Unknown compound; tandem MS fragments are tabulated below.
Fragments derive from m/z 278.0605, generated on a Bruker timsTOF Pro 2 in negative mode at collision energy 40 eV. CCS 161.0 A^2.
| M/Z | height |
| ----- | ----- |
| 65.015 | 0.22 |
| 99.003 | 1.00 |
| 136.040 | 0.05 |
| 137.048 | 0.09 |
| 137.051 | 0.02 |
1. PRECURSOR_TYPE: [M-H]-
2. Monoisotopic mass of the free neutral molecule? 279.0678
3. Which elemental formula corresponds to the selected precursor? C12H12N3O3S-
4. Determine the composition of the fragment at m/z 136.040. C7H6NO2-
5. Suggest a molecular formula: C12H13N3O3S
6. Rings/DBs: 8
7. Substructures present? phenol; methoxy; urea; benzene ring; thiazole
8. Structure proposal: COc1cc(CNC(=O)Nc2nccs2)ccc1O
